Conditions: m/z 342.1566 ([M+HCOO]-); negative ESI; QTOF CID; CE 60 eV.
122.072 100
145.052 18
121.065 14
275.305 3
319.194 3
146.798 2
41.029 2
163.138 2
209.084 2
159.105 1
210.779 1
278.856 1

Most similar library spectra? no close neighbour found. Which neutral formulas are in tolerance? C12H24FNO6 (-1.2 ppm), C16H19N5O (-1.9 ppm), C13H25F2NO2S (+3.3 ppm), C10H24ClN5O3 (+5.5 ppm), C13H20FN5O2 (-5.7 ppm); 18 CHNOPSFCl formulas within 10 ppm. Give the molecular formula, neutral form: C16H19N5O. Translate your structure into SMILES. NC(=O)C(c1ccccc1)N1CCn2c(nnc2C2CC2)C1.
